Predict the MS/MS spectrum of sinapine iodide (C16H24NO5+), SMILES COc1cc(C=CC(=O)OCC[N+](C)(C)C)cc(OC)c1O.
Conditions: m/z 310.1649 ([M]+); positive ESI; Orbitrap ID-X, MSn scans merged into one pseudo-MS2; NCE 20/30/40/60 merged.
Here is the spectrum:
(65.0386, 0.13)
(76.0307, 0.02) C6H4+
(89.0386, 0.02) C7H5+
(91.0542, 0.37) C7H7+
(118.0414, 0.03) C8H6O+
(119.0491, 0.22) C8H7O+
(132.0206, 0.03)
(134.0363, 0.02) C8H6O2+
(135.0441, 0.03) C8H7O2+
(147.0441, 0.22) C9H7O2+
(149.0234, 0.03)
(163.0392, 0.03) C9H7O3+
(164.0470, 0.04) C9H8O3+
(175.0392, 0.40) C10H7O3+
(179.0705, 0.02) C10H11O3+
(207.0655, 0.14) C11H11O4+
(251.0916, 1.00) C13H15O5+
